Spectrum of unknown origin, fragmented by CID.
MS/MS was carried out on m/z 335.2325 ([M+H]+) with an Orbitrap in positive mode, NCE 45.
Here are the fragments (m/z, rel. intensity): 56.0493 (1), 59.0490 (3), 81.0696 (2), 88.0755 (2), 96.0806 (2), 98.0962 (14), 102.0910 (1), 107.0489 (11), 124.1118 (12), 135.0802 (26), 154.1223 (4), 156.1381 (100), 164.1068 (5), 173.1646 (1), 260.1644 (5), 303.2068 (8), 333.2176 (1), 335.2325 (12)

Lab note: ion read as [M+H]+, so M = 335.2325 - 1.0073 = 334.2252 Da.
My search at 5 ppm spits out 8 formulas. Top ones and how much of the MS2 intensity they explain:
C19H30N2O3 -1.3 ppm, 100%
C12H30N8OS -3.3 ppm, 79%
C16H31FN2O4 -4.7 ppm, 76%
We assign C19H30N2O3, which fits the MS/MS peaks best (-1.3 ppm; RDBE = 6).
Assigned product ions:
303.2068 C18H27N2O2+, loss of methanol (CH4O)
260.1644 C16H22NO2+, loss of C3H9NO
156.1381 C9H18NO+, loss of C10H13NO2
135.0802 C9H11O+, loss of C10H20N2O2
124.1118 C8H14N+, loss of C11H17NO3
107.0489 C7H7O+, loss of C12H24N2O2; hydroxybenzyl
98.0962 C6H12N+, loss of C13H19NO3
Taken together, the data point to CCOc1ccc(CC(=O)NCC2CCN(CCOC)CC2)cc1 (C19H30N2O3).
